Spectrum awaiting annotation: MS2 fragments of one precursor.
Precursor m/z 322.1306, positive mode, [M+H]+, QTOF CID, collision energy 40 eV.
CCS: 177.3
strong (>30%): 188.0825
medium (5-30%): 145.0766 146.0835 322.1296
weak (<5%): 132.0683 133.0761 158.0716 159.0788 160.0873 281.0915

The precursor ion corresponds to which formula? C17H16N5O2+
Neutral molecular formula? C17H15N5O2
Rings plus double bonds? 13
Detected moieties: nitrile, pyridine, imidazole, pyrimidine
Top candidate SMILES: Cc1nc2ccccn2c1Cn1c(=O)c(C#N)cn(C2CC2)c1=O
